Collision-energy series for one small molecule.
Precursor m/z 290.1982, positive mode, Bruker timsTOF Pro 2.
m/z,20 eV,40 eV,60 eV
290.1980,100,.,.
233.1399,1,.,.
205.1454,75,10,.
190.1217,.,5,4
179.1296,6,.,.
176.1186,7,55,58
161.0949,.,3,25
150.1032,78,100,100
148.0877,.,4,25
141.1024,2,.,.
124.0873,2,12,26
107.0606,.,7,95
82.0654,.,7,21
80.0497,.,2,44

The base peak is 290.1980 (C15H24N5O+) when the collision energy is low and 150.1032 (C8H12N3+) when it is high.
- How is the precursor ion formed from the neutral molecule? [M+H]+
- What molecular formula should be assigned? C15H23N5O
- Translate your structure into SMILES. C=CCNC(=O)CN1CCN(c2ncc(C)c(C)n2)CC1
